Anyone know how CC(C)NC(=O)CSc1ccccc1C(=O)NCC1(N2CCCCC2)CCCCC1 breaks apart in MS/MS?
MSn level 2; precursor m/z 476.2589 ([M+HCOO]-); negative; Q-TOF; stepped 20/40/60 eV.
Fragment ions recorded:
<pre>
#1 m/z = 430.2537 | int = 100
#2 m/z = 356.2703 | int = 7
#3 m/z = 345.2015 | int = 5
#4 m/z = 331.1864 | int = 11
#5 m/z = 269.1689 | int = 4
#6 m/z = 208.0797 | int = 4
#7 m/z = 149.0069 | int = 19
#8 m/z = 100.0775 | int = 17
</pre>
Ion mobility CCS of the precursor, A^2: 215.1
